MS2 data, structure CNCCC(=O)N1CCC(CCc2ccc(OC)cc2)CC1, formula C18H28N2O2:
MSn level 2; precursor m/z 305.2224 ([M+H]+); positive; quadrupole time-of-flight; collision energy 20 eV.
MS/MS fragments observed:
DOMINANT, 30-100%	262.1805 [C16H24NO2+], 305.2227 [C18H29N2O2+]
INTERMEDIATE, 5-30%	220.1698 [C14H22NO+], 274.1803 [C17H24NO2+]
CCS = 168.6
